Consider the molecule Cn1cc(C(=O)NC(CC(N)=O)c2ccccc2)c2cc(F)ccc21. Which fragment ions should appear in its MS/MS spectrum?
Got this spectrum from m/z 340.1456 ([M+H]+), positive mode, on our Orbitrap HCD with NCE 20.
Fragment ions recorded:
high (30-100%): [176.051 [C10H7FNO+]]
mid (5-30%): [281.109 [C17H14FN2O+] 323.119 [C19H16FN2O2+]]
low (0-5%): [193.077 [C10H10FN2O+]]
